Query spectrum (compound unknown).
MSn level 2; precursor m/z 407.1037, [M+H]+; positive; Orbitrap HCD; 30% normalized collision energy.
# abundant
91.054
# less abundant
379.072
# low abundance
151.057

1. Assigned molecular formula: C20H17F3N2O2S
2. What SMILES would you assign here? CC[S+]([O-])c1nc(-c2cccc(OCc3ccccc3)c2)cc(C(F)(F)F)n1
3. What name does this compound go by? BETP
